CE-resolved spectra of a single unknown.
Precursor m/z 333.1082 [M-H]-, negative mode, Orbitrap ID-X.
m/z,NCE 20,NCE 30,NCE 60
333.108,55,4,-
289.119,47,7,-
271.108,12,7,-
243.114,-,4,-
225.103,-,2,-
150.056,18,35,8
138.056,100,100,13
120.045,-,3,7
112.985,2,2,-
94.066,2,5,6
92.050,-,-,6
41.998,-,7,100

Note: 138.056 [C7H8NO2-] is the top peak at low CE, replaced by 41.998 [CNO-] once the energy is high.
Chemical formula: C16H18N2O6. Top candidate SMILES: COc1cccc(C(=O)NC2CC(N)(C(=O)O)C3C(C(=O)O)C23)c1.
